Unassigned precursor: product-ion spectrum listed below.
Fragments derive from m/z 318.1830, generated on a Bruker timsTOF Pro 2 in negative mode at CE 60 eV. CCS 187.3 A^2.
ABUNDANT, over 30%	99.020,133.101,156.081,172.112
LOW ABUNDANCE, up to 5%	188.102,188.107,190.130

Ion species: [M-H]-. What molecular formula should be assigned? C17H25N3O3. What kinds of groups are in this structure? amide; benzene ring. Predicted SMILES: CC(CC(N)=O)NC(=O)CNC(=O)c1ccc(C(C)(C)C)cc1.
